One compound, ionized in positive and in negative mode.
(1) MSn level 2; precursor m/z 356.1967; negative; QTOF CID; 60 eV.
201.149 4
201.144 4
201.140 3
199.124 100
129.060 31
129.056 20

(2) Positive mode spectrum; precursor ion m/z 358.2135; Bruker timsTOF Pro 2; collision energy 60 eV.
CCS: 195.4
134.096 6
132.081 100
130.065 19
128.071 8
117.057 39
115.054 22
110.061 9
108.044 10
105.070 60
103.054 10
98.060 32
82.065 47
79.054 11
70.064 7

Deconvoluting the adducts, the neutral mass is 357.2040 from 356.1967 as [M-H]-; 357.2062 from 358.2135 as [M+H]+.
{"formula": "C20H27N3O3", "fragments": "from the [M+H]+ precursor, 132.081 C9H10N+; 117.057 C8H7N+; 105.070 C8H9+; 98.060 C5H8NO+; 82.065 C5H8N+", "name": "5-{4-[(pyrrolidin-1-yl)methyl]-2,3-dihydro-1H-indole-1-carbonyl}piperidine-2-carboxylic acid", "smiles": "C1NC(C(=O)O)CCC1C(=O)N1CCc2c(CN3CCCC3)cccc21"}
